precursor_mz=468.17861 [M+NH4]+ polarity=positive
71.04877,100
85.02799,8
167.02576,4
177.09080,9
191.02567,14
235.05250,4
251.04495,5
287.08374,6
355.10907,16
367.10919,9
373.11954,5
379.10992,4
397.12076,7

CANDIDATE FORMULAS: C22H27FN2O3S2 (+0.2 ppm), C23H27ClO7 (+0.6 ppm), C25H23F5S (+1.6 ppm), C12H20ClF5N10O (+3.9 ppm); 139 CHNOPSFCl formulas within 5 ppm
FORMULA: C23H27ClO7
FRAGMENTS: 367.10919 C22H20ClO3+, 355.10907 C21H20ClO3+, 191.02567 C11H8ClO+, 177.09080 C11H13O2+, 71.04877 C4H7O+
CLASS: Organooxygen compounds / Carbohydrates and carbohydrate conjugates
NAME: Empagliflozin
SMILES: c1(Cc2cc(C3OC(CO)C(O)C(O)C3O)ccc2Cl)ccc(OC2CCOC2)cc1
INSTRUMENT: Orbitrap ID-X
COLLISION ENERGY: NCE 20
